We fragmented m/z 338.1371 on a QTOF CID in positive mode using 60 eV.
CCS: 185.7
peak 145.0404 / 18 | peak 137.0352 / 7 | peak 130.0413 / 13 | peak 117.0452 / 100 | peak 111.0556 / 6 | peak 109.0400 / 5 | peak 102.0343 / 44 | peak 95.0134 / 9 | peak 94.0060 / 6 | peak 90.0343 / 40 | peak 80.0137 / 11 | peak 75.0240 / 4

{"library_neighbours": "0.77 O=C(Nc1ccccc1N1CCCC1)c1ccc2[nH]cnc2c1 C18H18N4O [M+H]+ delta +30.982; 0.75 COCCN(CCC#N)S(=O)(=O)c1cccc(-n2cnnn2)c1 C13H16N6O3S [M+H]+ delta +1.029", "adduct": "[M+H]+", "candidate_formulas": "C13H16FN7O3 (-0.1 ppm), C12H24Cl2F3N3 (-0.3 ppm), C16H15N7O2 (+3.3 ppm), C17H24NO2PS (+9.7 ppm); 59 CHNOPSFCl formulas within 10 ppm", "formula": "C16H15N7O2", "fragments": "130.0413 C7H4N3+, 102.0343 C7H4N+, 90.0343 C6H4N+", "smiles": "Cn1nc(C(=O)Nc2cccc(-c3nnnn3C3CC3)c2)ccc1=O"}
